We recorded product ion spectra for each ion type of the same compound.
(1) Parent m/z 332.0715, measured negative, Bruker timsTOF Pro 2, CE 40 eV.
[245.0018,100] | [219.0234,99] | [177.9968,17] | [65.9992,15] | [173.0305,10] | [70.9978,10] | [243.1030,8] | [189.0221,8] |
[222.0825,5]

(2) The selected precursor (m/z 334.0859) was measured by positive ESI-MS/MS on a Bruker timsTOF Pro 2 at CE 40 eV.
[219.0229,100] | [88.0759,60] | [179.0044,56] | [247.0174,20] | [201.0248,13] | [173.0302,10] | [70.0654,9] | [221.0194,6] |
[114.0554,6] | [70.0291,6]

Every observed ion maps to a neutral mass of 333.0788 from 332.0715 as [M-H]-; 333.0786 from 334.0859 as [M+H]+.
{"formula": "C15H15N3O4S", "fragments": "from the [M-H]- precursor, 245.0018 C11H5N2O3S-, 219.0234 C10H7N2O2S-, 177.9968 C8H4NO2S-, 173.0305 C10H7NS-, 65.9992 C3NO-", "smiles": "O=C(Cc1nc(-c2ccc([N+](=O)[O-])cc2)cs1)N1CCOCC1"}
